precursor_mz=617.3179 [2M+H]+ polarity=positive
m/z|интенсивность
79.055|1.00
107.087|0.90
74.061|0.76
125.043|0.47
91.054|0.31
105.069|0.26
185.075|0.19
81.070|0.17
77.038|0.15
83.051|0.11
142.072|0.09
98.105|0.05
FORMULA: C16H24N2O2S
SMILES: C(=O)(NCC(C)c1ccsc1)NC1CCOC(C2CC2)C1
NAME: 1-(2-cyclopropyloxan-4-yl)-3-[2-(thiophen-3-yl)propyl]urea
INSTRUMENT: Bruker timsTOF Pro 2
COLLISION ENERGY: 60 eV
CCS: 254.1
